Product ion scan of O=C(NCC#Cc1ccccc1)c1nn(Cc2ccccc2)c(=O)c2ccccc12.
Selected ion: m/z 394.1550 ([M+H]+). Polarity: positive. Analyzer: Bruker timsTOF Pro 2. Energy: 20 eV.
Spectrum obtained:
     Ion m/z        Abund   annotation
--------------------------------------
     91.0544         0.59        C7H7+
    115.0545         0.13        C9H7+
    133.0653         0.32
    202.0616         0.45   C10H8N3O2+
    262.0976         0.22   C16H12N3O+
    263.0851         0.25
    292.1083         0.34  C17H14N3O2+
    394.1552         1.00  C25H20N3O2+
